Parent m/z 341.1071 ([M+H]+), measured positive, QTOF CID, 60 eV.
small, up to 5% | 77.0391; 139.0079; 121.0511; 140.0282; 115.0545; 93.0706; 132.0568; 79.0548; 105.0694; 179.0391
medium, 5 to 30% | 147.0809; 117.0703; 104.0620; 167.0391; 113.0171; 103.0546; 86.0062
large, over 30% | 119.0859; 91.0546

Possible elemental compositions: C9H18ClFN8OS (+0.4 ppm), C17H16N4O2S (+1.3 ppm), C14H20ClF3N2S (+3.1 ppm), C10H19F3O9 (+5.0 ppm), C14H22F2O3S2 (+5.8 ppm); 88 CHNOPSFCl formulas within 10 ppm
Empirical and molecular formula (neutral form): C17H16N4O2S
What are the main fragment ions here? 167.0391 C6H7N4S+; 147.0809 C10H11O+; 119.0859 C9H11+; 117.0703 C9H9+; 104.0620 C8H8+; 103.0546 C8H7+; 91.0546 C7H7+; 77.0391 C6H5+
Functional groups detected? amide; nitrile; thioether; benzene ring; imidazole
Assigned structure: Cc1cc2c(cc1C)C(C(=O)Nc1nc3n(c1C#N)CCS3)CO2
What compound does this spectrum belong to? N-{5-cyano-2H,3H-imidazo[2,1-b][1,3]thiazol-6-yl}-5,6-dimethyl-2,3-dihydro-1-benzofuran-3-carboxamide
